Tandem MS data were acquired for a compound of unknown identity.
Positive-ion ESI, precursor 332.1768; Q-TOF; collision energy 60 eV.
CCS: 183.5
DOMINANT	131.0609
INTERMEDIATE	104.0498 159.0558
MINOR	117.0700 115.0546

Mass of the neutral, [M+H]+ basis: 332.1768 - 1.0073 = 331.1695 Da
Q: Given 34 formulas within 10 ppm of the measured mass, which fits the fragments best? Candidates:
C18H22FN3O2 -0.2 ppm, 100%
C21H21N3O +3.2 ppm, 100%
C18H25N3OS -7.0 ppm, 100%
C16H21F4N3 +7.1 ppm, 94%
C14H18FN9 +7.9 ppm, 94%
Rather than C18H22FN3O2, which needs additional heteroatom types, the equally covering C21H21N3O is selected (+3.2 ppm, RDBE 13).
Peak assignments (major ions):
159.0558 C9H7N2O+, loss of C12H15N
131.0609 C8H7N2+, loss of C13H15NO
117.0700 C9H9+, loss of C12H13N3O
104.0498 C7H6N+, loss of C14H16N2O
Confirmed: O=C(Cc1c[nH]c2ncccc12)N(C1CC1)C1CCc2ccccc21 (C21H21N3O).
